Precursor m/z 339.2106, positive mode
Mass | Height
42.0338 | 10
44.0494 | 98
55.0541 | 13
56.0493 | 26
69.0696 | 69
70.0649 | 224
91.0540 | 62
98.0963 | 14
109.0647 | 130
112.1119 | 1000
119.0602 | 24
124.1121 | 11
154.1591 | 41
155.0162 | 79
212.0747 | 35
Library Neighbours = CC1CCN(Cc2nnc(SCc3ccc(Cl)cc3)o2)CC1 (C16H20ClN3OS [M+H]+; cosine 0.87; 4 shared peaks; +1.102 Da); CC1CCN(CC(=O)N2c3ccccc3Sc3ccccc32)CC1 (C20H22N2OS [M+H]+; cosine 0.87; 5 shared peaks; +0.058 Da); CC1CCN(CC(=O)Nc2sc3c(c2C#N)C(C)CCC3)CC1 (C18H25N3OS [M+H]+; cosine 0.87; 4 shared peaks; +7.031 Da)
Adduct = [M+H]+
Candidate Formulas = C16H24F2N6 (+0.8 ppm), C18H30N2O2S (+1.6 ppm), C13H25F3N6O (-2.6 ppm); 16 CHNOPSFCl formulas within 5 ppm
Formula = C18H30N2O2S
Precursor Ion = C18H31N2O2S+
Fragments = 112.1119 C7H14N+; 70.0649 C4H8N+; 44.0494 C2H6N+
Smiles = C1CN(CCC(C)N(C)S(=O)(=O)c2cccc(C)c2)CCC1C
Instrument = Orbitrap ID-X
Collision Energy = NCE 60
